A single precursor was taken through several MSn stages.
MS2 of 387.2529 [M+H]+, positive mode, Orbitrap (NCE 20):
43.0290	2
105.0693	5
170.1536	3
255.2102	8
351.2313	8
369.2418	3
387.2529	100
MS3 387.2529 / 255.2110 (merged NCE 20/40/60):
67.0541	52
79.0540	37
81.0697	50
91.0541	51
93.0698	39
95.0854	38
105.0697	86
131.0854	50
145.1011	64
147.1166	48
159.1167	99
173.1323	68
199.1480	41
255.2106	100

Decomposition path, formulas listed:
C24H35O4+, minus C5H8O4 gives C19H27+
- Which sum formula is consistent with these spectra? C24H34O4
- What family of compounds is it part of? Lipids and lipid-like molecules > Steroids and steroid derivatives > Steroid lactones
- Molecule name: bufalin
- Assigned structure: CC12CCC(O)CC1CCC1C2CCC2(C)C(c3ccc(=O)oc3)CCC12O
